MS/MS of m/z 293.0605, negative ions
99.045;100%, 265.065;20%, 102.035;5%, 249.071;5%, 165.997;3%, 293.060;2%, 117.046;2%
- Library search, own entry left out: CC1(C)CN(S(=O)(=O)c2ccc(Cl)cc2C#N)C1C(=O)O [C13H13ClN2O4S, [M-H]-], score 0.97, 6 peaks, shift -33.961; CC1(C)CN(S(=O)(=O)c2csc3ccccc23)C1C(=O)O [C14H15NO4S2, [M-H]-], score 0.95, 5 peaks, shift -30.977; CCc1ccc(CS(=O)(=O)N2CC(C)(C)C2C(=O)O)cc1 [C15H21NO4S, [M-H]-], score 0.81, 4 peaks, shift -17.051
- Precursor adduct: [M-H]-
- Which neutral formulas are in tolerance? C13H11F5O2 (-0.5 ppm), C13H14N2O4S (+1.2 ppm), C14H10N6S (-3.4 ppm), C12H19ClO4S (-5.0 ppm), C11H13F3N2O2S (+9.5 ppm); 58 CHNOPSFCl formulas within 10 ppm
- What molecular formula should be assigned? C13H14N2O4S
- Which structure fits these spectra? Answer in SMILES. CC1(C)CN(S(=O)(=O)c2ccccc2C#N)C1C(=O)O
- Which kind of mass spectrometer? Bruker timsTOF Pro 2
- Which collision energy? stepped 20/40/60 eV
- Collision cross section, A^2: 163.6
